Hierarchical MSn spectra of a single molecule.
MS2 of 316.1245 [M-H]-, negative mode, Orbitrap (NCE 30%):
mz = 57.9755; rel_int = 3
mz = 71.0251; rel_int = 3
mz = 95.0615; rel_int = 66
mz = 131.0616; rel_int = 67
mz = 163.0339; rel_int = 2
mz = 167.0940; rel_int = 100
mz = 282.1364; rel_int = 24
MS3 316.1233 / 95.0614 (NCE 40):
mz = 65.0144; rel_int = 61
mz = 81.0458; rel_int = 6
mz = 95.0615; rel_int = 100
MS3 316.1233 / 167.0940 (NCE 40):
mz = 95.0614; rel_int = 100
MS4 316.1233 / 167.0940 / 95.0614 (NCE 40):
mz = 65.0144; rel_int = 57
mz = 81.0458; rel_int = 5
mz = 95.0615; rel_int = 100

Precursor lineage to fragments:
C15H18N5OS-, minus C10H11N3OS gives C5H7N2-
C15H18N5OS-, minus C8H7NS gives C7H11N4O-, minus C2H4N2O gives C5H7N2-
So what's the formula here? C15H19N5OS. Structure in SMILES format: c1(C)cc(C)n(CC(=O)NNC(=S)Nc2cccc(C)c2)n1.
